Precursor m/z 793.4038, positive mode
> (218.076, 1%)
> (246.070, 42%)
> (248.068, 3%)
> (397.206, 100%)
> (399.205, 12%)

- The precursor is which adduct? [2M+H]+
- What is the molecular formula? C22H28N4OS
- Precursor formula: C44H57N8O2S2+
- Can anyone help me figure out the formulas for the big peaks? 397.206 C22H29N4OS+; 246.070 C12H12N3OS+
- Canonical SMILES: Cc1cc2c(N3CCCC3C(=O)N3CC4C5CCC(C5)C4(C)C3)ncnc2s1
- MS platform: Bruker timsTOF Pro 2
- Which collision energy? 40 eV
- CCS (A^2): 275.8
